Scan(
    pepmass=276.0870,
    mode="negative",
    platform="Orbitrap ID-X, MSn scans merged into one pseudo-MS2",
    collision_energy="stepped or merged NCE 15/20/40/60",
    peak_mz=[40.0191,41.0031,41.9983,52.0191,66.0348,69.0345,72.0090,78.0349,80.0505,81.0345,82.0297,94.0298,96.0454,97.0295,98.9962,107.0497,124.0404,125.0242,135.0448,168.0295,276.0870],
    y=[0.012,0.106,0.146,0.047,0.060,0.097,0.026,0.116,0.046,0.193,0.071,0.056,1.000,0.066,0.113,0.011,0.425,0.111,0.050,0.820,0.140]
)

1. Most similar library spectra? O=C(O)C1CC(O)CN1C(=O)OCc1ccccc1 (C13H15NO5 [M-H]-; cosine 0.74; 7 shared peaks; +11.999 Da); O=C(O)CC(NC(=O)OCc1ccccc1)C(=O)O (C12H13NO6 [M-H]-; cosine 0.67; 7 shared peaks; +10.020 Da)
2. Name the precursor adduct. [M-H]-
3. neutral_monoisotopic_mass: 277.0950
4. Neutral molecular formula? C14H15NO5
5. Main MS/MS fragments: 168.0295 C7H6NO4-, 125.0242 C6H5O3-, 124.0404 C6H6NO2-, 98.9962 C3HNO3-, 96.0454 C5H6NO-, 81.0345 C5H5O-, 78.0349 C5H4N-, 41.9983 CNO-
6. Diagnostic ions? 41.9983 = cyanate
7. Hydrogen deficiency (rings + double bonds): 8
8. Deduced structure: O=C1CCC(C(=O)O)N(C(=O)OCc2ccccc2)C1
9. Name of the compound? 1-((Benzyloxy)carbonyl)-5-oxopiperidine-2-carboxylic acid
